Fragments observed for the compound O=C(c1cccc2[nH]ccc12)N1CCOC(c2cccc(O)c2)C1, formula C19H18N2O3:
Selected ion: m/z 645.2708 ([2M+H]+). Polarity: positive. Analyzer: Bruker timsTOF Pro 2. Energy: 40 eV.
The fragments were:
strong (>30%): 144.045 323.140
medium (5-30%): 305.128
weak (<5%): 116.050 206.081 250.089 278.121
Collision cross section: 244.1
